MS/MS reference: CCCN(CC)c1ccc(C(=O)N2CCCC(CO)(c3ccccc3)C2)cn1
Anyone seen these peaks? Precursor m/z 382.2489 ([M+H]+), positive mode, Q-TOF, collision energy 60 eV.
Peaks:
91.055   183 = C7H7+; 93.045   110 = C5H5N2+; 94.065   70 = C6H8N+; 106.029   64 = C6H4NO+; 121.040   248 = C6H5N2O+; 122.084   81 = C7H10N2+; 123.056   92; 149.071   999 = C8H9N2O+; 151.087   187 = C8H11N2O+; 163.087   352 = C9H11N2O+; 164.131   68 = C10H16N2+; 178.098   235 = C9H12N3O+; 191.118   75 = C11H15N2O+; 192.114   91 = C10H14N3O+; 220.145   125 = C12H18N3O+
CCS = 199.3
